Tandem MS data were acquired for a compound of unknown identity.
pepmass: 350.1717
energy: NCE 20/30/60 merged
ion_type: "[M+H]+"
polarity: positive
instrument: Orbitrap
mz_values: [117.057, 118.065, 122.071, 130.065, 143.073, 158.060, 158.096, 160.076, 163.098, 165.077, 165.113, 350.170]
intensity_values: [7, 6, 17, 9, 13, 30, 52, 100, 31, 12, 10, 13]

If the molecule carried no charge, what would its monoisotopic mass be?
349.1651
Which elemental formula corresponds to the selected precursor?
C18H20N7O+
Formula:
C18H19N7O
Identify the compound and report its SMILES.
Cc1ccc(-n2cc(C(=O)N3CCN(c4ncccn4)CC3)nn2)cc1
